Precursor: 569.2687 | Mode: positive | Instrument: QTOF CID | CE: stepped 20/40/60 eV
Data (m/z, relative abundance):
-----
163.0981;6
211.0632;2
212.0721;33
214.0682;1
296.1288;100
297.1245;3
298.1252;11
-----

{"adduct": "[2M+Na]+", "formula": "C13H23NO3S", "smiles": "C1(NC(=O)CS(=O)C2CCOC2C)CCCCC1"}
